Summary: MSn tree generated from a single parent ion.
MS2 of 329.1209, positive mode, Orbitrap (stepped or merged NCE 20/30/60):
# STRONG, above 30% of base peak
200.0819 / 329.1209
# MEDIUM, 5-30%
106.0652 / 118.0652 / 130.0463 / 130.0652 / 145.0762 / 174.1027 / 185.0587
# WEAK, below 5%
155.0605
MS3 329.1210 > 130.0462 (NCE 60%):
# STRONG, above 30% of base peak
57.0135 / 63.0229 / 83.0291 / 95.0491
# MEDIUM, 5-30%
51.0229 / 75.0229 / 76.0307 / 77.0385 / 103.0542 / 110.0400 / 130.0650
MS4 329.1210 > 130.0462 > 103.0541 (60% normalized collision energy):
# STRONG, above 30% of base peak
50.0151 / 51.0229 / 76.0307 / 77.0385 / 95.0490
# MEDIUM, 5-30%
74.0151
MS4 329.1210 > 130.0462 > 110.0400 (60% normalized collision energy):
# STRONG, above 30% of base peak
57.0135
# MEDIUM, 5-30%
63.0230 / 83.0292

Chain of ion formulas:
C17H15F2N4O+ -(C11H9N3O)-> C6H6F2N+ -(FH)-> C6H5FN+
Which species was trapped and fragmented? [M+H]+
Give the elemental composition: C17H14F2N4O
Write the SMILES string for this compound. c1(-c2ccccc2)c(NC(=O)Nc2ccc(F)cc2F)cnn1C
